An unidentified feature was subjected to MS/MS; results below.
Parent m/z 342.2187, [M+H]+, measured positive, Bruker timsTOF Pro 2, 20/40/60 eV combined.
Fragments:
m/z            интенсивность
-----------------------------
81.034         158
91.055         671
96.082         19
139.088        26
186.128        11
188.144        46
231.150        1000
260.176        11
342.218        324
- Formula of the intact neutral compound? C20H27N3O2
- Structure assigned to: 1-[(1-benzylpiperidin-4-yl)methyl]-3-[(furan-2-yl)methyl]-3-methylurea
- Write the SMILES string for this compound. CN(Cc1ccco1)C(=O)NCC1CCN(Cc2ccccc2)CC1
